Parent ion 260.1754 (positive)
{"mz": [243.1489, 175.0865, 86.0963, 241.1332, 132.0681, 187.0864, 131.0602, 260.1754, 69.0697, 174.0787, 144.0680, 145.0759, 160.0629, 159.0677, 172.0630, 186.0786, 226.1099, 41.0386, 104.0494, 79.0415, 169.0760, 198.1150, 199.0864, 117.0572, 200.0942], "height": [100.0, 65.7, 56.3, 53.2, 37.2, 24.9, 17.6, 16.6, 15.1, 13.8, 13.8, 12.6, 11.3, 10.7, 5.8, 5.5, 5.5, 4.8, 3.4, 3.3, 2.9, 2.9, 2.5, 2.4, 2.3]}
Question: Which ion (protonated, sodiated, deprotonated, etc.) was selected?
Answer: [M+H]+
Question: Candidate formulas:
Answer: C15H21N3O (-1.3 ppm), C10H21F4N3 (+3.7 ppm), C8H18FN9 (+4.6 ppm)
Question: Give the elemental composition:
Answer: C15H21N3O
Question: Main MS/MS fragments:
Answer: 243.1489 C15H19N2O+, 187.0864 C11H11N2O+, 175.0865 C10H11N2O+, 132.0681 C8H8N2+, 86.0963 C5H12N+
Question: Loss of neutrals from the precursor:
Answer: H3N (ammonia) to 243.1489
Question: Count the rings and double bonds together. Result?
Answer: 7
Question: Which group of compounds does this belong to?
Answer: Aminoquinolines and derivatives
Question: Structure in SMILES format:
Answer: COc1cc(NC(C)CCCN)c2ncccc2c1
Question: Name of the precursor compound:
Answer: Primaquine
Question: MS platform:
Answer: Orbitrap ID-X, MSn scans merged into one pseudo-MS2
Question: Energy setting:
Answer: stepped or merged NCE 15/20/40/60
